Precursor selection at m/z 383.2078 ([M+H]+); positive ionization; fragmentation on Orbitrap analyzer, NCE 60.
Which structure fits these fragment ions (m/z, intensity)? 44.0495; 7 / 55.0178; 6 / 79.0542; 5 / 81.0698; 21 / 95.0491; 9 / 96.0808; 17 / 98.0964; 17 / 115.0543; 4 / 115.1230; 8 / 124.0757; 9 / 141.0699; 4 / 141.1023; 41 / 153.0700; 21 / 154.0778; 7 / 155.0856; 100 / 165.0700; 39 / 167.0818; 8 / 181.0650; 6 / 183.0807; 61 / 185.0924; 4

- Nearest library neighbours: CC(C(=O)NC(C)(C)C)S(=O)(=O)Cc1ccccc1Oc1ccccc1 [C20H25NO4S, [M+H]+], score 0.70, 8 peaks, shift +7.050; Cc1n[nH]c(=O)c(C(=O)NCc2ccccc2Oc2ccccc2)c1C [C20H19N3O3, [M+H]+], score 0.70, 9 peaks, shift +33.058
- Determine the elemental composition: C21H26N4O3
- Write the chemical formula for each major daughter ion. 183.0807 C13H11O+; 165.0700 C13H9+; 155.0856 C12H11+; 141.1023 C7H13N2O+; 81.0698 C6H9+
- What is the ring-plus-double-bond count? 11
- Structure, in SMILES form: NC(=O)NCC1CCCN(C(=O)NCc2ccccc2Oc2ccccc2)C1
